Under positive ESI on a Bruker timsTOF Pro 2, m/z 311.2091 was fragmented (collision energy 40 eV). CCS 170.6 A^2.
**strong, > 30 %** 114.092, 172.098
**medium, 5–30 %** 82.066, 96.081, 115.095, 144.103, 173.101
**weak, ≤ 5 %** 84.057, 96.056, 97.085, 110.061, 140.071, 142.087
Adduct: [M+H]+. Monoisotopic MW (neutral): 310.2005. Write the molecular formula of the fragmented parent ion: C15H27N4O3+. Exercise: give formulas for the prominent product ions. 172.098 C8H14NO3+, 114.092 C6H12NO+, 96.081 C6H10N+. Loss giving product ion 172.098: C7H13N3. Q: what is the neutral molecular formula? C15H26N4O3. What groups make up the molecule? ester; methoxy; tertiary amine; pyrrolidine. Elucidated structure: n1cc(CN2CCCC2(COC)C(=O)OC(C)(C)C)n(C)n1.
